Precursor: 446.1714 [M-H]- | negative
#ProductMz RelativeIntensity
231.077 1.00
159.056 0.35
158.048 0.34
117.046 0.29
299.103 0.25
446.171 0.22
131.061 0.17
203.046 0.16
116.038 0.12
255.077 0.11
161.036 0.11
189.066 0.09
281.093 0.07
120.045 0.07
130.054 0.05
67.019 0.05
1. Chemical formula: C25H25N3O5
2. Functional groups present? ester; amide; aniline nitrogen; benzene ring; piperazine; furan
3. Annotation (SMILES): CCOC(=O)c1ccc(N2CCN(C(=O)c3ccccc3)CC2)c(NC(=O)c2ccco2)c1
4. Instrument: Orbitrap ID-X, MSn scans merged into one pseudo-MS2
5. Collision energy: merged NCE 20/40/45/60
